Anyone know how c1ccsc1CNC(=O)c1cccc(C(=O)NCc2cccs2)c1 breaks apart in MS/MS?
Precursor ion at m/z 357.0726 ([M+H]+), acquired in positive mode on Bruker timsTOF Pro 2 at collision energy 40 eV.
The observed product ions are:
93.068:5 97.011:100 99.005:4 105.034:9 119.048:4 132.044:3 133.030:45 141.064:4 148.037:3 155.048:6 160.036:4 166.066:4 187.024:3 215.016:4 244.042:58 245.053:3
CCS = 194.6
